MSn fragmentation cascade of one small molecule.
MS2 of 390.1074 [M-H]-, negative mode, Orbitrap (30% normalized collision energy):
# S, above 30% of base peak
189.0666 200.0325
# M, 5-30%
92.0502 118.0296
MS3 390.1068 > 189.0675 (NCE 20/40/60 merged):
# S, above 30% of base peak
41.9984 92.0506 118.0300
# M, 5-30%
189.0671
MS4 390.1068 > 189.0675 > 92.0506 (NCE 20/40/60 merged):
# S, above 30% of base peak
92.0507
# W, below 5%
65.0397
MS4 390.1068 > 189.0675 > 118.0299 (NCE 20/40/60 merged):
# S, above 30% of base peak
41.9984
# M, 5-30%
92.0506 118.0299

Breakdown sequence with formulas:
C19H15F3N3O3- -(C9H6F3NO)-> C10H9N2O2- -(C4H3NO2)-> C6H6N-
C19H15F3N3O3- -(C9H6F3NO)-> C10H9N2O2- -(C3H5NO)-> C7H4NO-
Question: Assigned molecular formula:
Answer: C19H16F3N3O3
Question: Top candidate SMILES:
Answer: CCNC(=O)c1ccc(NC(=O)c2cc3c(C(F)(F)F)cc(C)nc3o2)cc1
